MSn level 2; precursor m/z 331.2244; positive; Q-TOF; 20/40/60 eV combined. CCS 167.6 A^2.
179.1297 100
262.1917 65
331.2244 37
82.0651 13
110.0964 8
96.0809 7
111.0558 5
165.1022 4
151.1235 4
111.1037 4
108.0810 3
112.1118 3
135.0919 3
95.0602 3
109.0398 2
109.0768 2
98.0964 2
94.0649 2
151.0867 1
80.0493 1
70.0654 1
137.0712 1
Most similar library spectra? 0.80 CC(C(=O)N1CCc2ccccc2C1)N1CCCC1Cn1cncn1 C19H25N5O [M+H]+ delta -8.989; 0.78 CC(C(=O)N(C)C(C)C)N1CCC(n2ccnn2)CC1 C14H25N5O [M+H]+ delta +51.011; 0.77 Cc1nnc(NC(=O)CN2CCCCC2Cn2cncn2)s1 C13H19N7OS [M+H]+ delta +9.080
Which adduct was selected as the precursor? [M+H]+
Which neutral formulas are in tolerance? C17H26N6O (+1.0 ppm), C16H31ClN4O (-4.6 ppm), C16H30N2O5 (+5.0 ppm); 18 CHNOPSFCl formulas within 10 ppm
Deduce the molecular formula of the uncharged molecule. C17H26N6O
Which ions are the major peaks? 262.1917 C15H24N3O+; 179.1297 C9H15N4+; 165.1022 C9H13N2O+; 151.1235 C9H15N2+; 111.0558 C5H7N2O+; 110.0964 C7H12N+; 96.0809 C6H10N+; 82.0651 C5H8N+
Name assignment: 1-{[(2R,3S)-2-(1-methyl-1H-pyrazol-5-yl)oxolan-3-yl]methyl}-4-[(1H-1,2,3-triazol-1-yl)methyl]piperidine
Tentative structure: Cn1nccc1C1OCCC1CN1CCC(Cn2ccnn2)CC1
